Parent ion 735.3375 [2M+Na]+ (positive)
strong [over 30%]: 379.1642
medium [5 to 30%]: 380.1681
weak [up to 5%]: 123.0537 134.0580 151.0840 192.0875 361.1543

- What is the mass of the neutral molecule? 356.1736
- Best-fit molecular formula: C20H24N2O4
- Give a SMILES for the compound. O=C(COc1ccc2oc3c(c2c1)CCCC3)NCCNC(=O)C1CC1
- MS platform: Bruker timsTOF Pro 2
- Which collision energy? 60 eV
- CCS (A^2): 275.3
